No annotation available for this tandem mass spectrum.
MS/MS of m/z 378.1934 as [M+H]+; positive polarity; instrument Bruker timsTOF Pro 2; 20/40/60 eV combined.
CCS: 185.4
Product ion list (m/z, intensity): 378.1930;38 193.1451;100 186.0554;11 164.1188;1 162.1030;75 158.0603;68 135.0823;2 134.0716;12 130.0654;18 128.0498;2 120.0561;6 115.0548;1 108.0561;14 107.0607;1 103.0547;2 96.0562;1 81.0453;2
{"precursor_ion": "C21H24N5O2+", "formula": "C21H23N5O2", "groups": "amide, aniline nitrogen, benzene ring, pyridine, piperidine", "smiles": "CN(C(=O)Cc1cc2ccccc2[nH]c1=O)C1CCCN(c2cccnn2)C1"}
